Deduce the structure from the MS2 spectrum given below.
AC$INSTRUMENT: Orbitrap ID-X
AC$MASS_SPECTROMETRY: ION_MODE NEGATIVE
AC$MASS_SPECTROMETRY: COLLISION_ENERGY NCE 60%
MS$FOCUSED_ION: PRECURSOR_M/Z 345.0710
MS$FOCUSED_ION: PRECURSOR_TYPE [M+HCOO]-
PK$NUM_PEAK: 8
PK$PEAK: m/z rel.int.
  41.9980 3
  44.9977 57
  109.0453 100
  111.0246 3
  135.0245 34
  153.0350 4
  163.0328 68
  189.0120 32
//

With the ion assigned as [M+HCOO]-, the free molecule has mass 345.0710 - 44.9982 = 300.0728.
Accurate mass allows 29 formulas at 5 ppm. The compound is C16H13FN2OS (-1.6 ppm, 11 rings plus double bonds).
Annotated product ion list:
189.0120 C9H5N2OS-, loss of C8H9FO2
163.0328 C8H7N2S-, loss of C9H7FO3
109.0453 C7H6F-, loss of C10H8N2O3S
Structure: Cc1nc2ccc(NC(=O)Cc3ccc(F)cc3)cc2s1 (C16H13FN2OS).
